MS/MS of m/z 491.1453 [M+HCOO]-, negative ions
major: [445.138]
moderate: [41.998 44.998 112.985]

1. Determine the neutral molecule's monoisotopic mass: 446.1469
2. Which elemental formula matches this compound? C20H23ClN6O4
3. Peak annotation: 445.138 C20H22ClN6O4-; 41.998 CNO-
4. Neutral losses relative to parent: CH2O2 (formic acid from the adduct) to 445.138
5. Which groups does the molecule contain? amide, tertiary amine, benzene ring, morpholine, imidazole, pyrimidine, aryl chloride
6. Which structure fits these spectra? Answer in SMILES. Cn1c(=O)n(Cc2ccc(Cl)cc2)c(=O)c2c1nc(CN1CCOCC1)n2CC(N)=O
7. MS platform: Orbitrap ID-X
8. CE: NCE 15
